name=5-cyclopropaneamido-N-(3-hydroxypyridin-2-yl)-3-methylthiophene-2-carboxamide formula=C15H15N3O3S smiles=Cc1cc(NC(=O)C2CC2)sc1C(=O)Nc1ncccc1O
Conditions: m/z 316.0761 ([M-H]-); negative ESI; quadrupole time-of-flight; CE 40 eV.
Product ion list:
111.015[45] [C5H5NS-]
135.020[30] [C6H3N2O2-]
180.049[100] [C9H10NOS-]
CCS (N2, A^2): 176.4
